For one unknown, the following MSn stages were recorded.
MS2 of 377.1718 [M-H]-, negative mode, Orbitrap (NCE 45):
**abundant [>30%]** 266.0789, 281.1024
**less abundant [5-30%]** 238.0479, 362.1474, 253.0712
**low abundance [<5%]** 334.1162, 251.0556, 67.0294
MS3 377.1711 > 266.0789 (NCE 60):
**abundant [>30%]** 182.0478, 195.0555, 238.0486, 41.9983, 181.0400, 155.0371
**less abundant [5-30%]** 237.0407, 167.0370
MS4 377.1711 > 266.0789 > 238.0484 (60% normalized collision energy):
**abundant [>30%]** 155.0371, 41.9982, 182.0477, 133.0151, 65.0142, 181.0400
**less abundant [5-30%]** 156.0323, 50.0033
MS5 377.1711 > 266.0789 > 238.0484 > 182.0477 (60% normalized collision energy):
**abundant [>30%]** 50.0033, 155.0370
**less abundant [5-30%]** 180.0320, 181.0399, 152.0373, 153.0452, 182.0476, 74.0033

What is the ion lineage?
C20H21N6O2- -(C6H11N2)-> C14H10N4O2- -(C2H4)-> C12H6N4O2- -(CN2O)-> C11H6N2O-
From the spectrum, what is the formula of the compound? C20H22N6O2
Structure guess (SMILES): CCn1nccc1C(=O)Nc1cc(-c2cc3c(OC)cccc3n2CC)[nH]n1
Identify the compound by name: 1-ethyl-N-[3-(1-ethyl-4-methoxy-1H-indol-2-yl)-1H-pyrazol-5-yl]-1H-pyrazole-5-carboxamide
